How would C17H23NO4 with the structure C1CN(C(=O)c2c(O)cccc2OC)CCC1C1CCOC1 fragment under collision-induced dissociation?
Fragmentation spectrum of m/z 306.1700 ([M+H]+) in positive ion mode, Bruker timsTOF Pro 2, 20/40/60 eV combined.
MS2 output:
306.1700:54[C17H24NO4+] 156.1390:64[C9H18NO+] 151.0398:100[C8H7O3+] 136.0165:15 108.0211:13[C6H4O2+] 93.0342:2[C6H5O+]
